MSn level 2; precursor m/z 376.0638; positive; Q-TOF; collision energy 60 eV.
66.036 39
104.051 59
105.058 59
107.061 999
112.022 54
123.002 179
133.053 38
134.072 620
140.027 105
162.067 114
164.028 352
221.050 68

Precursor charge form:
[M+H]+
Molecular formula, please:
C16H14ClN5O2S
Annotate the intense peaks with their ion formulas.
105.058 C7H7N+; 104.051 C7H6N+
Canonical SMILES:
Cc1nc2nc(SCC(=O)Nc3ccc(Cl)cc3)[nH]c(=O)c2nc1C
What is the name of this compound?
N-(4-chlorophenyl)-2-[(6,7-dimethyl-4-oxo-3,4-dihydropteridin-2-yl)sulfanyl]acetamide
